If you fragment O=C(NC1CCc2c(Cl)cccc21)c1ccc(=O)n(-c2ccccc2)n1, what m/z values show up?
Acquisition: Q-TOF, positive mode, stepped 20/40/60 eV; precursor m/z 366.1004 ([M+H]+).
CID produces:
MZ 366.102 INT 1000 = C20H17ClN3O2+
MZ 216.078 INT 107
MZ 199.051 INT 122
MZ 173.072 INT 39 = C10H9N2O+
MZ 151.032 INT 476 = C9H8Cl+
MZ 116.063 INT 239 = C9H8+
MZ 115.055 INT 274 = C9H7+
MZ 105.045 INT 27
MZ 77.039 INT 73 = C6H5+
